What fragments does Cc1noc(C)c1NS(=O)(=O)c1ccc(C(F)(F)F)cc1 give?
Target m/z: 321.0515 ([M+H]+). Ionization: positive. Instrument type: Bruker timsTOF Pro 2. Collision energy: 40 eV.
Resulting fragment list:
STRONG: 145.0267 [C7H4F3+]
MEDIUM: 112.0638 [C5H8N2O+], 164.9984, 173.0331, 192.9935 [C7H4F3OS+]
WEAK: 69.0452 [C3H5N2+], 86.0607, 115.0015, 121.0263, 144.9924
Collision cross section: 166.7
